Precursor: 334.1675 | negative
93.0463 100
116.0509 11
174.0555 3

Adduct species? [M-H]-
Mass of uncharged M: 335.1746
Which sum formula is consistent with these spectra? C19H21N5O
Propose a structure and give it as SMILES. CCCc1c(NC(=O)c2cnnc(C)c2)cnn1-c1ccc(C)cc1
Instrument: Bruker timsTOF Pro 2
Collision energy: 60 eV
Collision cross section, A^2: 195.4
